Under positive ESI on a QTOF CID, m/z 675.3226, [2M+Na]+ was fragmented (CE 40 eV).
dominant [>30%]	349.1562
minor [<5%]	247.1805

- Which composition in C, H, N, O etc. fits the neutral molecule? C16H26N2O3S
- SMILES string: Cc1c(C(=O)NC2CCCCC2S(C)(=O)=O)ccn1C(C)C
